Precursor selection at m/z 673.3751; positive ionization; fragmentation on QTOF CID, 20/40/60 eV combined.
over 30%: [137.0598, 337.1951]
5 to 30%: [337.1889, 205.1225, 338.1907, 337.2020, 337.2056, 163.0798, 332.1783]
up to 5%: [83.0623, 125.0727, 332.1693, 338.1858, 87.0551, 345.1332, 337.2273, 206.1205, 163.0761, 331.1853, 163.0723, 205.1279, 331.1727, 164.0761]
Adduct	[2M+H]+
Formula	C18H25FN2O3
Fragments	205.1225 C13H17O2+, 137.0598 C8H9O2+, 83.0623 C4H7N2+
Groups	amide, methoxy, secondary amine, benzene ring, pyrrolidine
Smiles	c1c(CNC(=O)C2(F)CCNC2)ccc(OC2CCCC2)c1OC
